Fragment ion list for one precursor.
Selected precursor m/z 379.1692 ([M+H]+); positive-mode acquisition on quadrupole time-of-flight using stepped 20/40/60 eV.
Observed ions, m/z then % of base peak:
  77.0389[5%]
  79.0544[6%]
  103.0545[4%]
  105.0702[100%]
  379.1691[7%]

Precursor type [M+H]+; M(neutral) = 379.1692 - 1.0073 = 378.1619 Da.
Mass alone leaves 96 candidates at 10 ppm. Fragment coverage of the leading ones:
C27H22O2 -0.1 ppm, 100%
C19H23F5O2 +0.3 ppm, 100%
C19H26N2O4S +1.6 ppm, 100%
Coverage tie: C19H26N2O4S and C27H22O2. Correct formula C19H26N2O4S, mass error +1.6 ppm, RDBE 8.
The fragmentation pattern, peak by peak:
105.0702 C8H9+, loss of C11H18N2O4S
103.0545 C8H7+, loss of C11H20N2O4S
79.0544 C6H7+, loss of C13H20N2O4S
77.0389 C6H5+, loss of C13H22N2O4S; phenyl
Substructure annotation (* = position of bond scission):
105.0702 *Cc1ccc(C)cc1
103.0545 *Cc1ccc(C)cc1
79.0544 *c1ccc(*)cc1
77.0389 *c1ccc(*)cc1
The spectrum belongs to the C19H26N2O4S compound c1(C)ccc(CN2CC(C(=O)N(CC)C3CCS(=O)(=O)C3)CC2=O)cc1.
